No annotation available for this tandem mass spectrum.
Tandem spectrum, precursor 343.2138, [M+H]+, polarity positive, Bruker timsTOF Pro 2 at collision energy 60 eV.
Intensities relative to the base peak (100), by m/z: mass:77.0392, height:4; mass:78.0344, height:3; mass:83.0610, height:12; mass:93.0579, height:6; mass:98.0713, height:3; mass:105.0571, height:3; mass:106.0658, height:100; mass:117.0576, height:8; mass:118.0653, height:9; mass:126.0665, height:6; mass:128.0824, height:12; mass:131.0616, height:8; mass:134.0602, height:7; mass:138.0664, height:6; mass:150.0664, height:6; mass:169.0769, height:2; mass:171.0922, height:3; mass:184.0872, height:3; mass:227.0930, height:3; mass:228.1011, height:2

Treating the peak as [M+H]+ leaves a neutral of 343.2138 - 1.0073 = 342.2065 Da.
Within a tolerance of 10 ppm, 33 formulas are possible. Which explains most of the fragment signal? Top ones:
C12H26N10S +0.8 ppm, 94%
C17H31N2O3P -2.1 ppm, 95%
C19H26N4O2 +2.8 ppm, 100%
C12H23FN10O +7.3 ppm, 95%
In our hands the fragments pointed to C19H26N4O2: +2.8 ppm, RDBE 9.
Which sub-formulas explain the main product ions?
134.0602 C8H8NO+, loss of C11H19N3O
131.0616 C8H7N2+, loss of C11H20N2O2
128.0824 C5H10N3O+, loss of C14H17NO
118.0653 C8H8N+, loss of C11H19N3O2
117.0576 C8H7N+, loss of C11H20N3O2
106.0658 C7H8N+, loss of C12H19N3O2
83.0610 C4H7N2+, loss of C15H20N2O2
Parts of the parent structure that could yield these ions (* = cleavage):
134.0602 *C(=O)CCc1ccncc1
128.0824 *Nc1c(C)n(C)n(*)c1=O
106.0658 *CCc1ccncc1
Output: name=N-(2-cyclohexyl-1,5-dimethyl-3-oxo-2,3-dihydro-1H-pyrazol-4-yl)-3-(pyridin-4-yl)propanamide; formula=C19H26N4O2; smiles=Cc1c(NC(=O)CCc2ccncc2)c(=O)n(C2CCCCC2)n1C
